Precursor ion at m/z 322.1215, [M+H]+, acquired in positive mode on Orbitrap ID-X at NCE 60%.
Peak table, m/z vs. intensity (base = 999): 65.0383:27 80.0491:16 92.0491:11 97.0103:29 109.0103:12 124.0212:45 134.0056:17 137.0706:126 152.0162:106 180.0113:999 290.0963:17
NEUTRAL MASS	321.1147
FORMULA	C15H19N3O3S
SMILES	COC(=O)c1c(NC(=O)c2c(C)nn(C)c2C)sc(C)c1C
